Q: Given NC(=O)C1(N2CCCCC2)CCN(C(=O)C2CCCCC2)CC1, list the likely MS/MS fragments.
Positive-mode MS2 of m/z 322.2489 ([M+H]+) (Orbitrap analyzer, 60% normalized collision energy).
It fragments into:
intense	55.0540 82.0648 83.0852 98.0597 110.0597 150.1276
moderate	86.0961 109.0757 127.0864 138.1275 167.1544 192.1386 205.0969
faint	98.0960 140.1069 277.2286
